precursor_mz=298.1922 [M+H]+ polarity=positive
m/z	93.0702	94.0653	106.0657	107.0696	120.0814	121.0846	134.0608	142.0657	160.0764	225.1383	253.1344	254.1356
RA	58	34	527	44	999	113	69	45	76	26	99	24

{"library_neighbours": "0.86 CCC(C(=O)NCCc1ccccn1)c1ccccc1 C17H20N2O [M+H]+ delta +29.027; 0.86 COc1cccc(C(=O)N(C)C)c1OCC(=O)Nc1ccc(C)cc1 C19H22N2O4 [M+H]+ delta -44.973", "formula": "C18H23N3O", "fragments": "253.1344 C16H17N2O+; 160.0764 C10H10NO+; 142.0657 C10H8N+; 134.0608 C8H8NO+; 120.0814 C8H10N+; 106.0657 C7H8N+; 94.0653 C6H8N+; 93.0702 C7H9+", "neutral_losses": "C2H7N (dimethylamine or ethylamine) to 253.1344", "groups": "amide, tertiary amine, benzene ring, pyridine", "smiles": "Cc1ccc(CN(C)C)cc1NC(=O)CCc1ccncc1", "instrument": "Bruker timsTOF Pro 2", "collision_energy": "40 eV", "ccs": "165.1"}
